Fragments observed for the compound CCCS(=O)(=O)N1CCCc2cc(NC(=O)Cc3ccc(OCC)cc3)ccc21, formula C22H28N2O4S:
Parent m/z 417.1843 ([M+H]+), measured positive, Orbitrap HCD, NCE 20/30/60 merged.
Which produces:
| m/z | rel. int. |
|---|---|
| 107.049 | 11 |
| 130.065 | 11 |
| 132.068 | 8 |
| 135.080 | 8 |
| 147.091 | 100 |
| 187.087 | 9 |
| 309.160 | 36 |
| 310.168 | 10 |
| 417.185 | 20 |
